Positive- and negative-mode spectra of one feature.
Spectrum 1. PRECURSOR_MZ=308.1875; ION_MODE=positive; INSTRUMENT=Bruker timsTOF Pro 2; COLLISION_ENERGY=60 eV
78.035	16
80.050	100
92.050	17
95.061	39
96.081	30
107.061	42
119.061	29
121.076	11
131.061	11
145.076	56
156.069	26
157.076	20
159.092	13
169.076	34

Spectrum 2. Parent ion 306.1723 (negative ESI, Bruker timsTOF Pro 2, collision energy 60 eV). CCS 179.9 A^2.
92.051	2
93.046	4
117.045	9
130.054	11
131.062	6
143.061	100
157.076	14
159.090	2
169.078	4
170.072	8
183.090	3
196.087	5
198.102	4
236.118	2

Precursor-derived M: 307.1802 from 308.1875 as [M+H]+; 307.1796 from 306.1723 as [M-H]-.
Question: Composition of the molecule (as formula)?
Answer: C18H21N5
Question: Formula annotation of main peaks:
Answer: from the [M-H]- precursor, 170.072 C10H8N3-; 157.076 C10H9N2-; 143.061 C9H7N2-; 130.054 C8H6N2-; 117.045 C7H5N2-
Question: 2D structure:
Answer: Nc1cc(CN2CCC(c3nc4ccccc4[nH]3)CC2)ccn1
Question: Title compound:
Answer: 4-{[4-(1H-1,3-benzodiazol-2-yl)piperidin-1-yl]methyl}pyridin-2-amine
